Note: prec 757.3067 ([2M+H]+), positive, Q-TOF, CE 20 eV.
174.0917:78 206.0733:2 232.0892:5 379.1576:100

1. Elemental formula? C21H19FN4O2
2. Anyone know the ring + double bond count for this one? 14
3. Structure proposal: CC(NC(=O)c1ccn(-c2cccc(F)c2)n1)c1ccc2c(c1)CCC(=O)N2
4. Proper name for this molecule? 1-(3-fluorophenyl)-N-[1-(2-oxo-1,2,3,4-tetrahydroquinolin-6-yl)ethyl]-1H-pyrazole-3-carboxamide
